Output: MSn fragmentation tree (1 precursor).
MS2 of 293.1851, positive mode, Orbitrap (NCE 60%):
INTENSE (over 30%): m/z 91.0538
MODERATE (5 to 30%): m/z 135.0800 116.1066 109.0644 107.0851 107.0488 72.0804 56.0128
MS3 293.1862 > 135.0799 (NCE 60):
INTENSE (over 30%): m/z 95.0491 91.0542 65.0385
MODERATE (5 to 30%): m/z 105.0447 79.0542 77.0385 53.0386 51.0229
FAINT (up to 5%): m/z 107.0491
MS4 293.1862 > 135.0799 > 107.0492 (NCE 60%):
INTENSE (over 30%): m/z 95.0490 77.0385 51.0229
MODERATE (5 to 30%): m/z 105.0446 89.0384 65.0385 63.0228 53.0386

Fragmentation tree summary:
C16H25N2O3+ -(C7H14N2O2)-> C9H11O+ -(C2H4)-> C7H7O+
{"adduct": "[M+H]+", "formula": "C16H24N2O3", "smiles": "O(CC)c1ccccc1CNC(=O)N1CCCOC(C)C1"}
